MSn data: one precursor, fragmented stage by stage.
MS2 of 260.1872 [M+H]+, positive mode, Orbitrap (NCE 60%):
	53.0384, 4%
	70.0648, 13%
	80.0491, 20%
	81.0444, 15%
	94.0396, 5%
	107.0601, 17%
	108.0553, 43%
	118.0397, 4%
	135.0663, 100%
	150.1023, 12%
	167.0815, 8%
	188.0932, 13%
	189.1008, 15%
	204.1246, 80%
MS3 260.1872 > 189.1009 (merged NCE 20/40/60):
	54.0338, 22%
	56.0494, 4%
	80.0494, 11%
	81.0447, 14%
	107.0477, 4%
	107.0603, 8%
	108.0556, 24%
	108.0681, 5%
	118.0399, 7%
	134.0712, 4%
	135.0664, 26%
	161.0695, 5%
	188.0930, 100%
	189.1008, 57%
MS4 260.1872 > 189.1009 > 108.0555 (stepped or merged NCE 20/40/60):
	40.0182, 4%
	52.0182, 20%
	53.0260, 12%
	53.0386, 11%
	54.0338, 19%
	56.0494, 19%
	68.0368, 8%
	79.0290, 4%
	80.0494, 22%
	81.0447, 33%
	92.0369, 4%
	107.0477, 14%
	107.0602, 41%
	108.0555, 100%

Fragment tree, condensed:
C14H22N5+ -(C5H11)-> C9H11N5+
formula	C14H21N5
smiles	CC(C)c1nccc(Nc2cnn(C(C)(C)C)c2)n1
